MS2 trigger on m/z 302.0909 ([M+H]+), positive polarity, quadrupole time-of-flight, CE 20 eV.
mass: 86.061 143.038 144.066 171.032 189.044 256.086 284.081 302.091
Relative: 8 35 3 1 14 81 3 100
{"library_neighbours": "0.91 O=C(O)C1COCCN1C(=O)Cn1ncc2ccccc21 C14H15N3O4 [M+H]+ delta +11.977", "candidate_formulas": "C12H16ClN3O4 (+2.3 ppm), C16H10F3N3 (+3.1 ppm), C10H12FN5O5 (+4.6 ppm); 45 CHNOPSFCl formulas within 10 ppm", "formula": "C12H16ClN3O4", "neutral_losses": "CH2O2 (formic acid (or H2O + CO)) to 256.086", "rdbe": "6", "smiles": "Cc1nn(CC(=O)N2CCOCC2C(=O)O)c(C)c1Cl"}
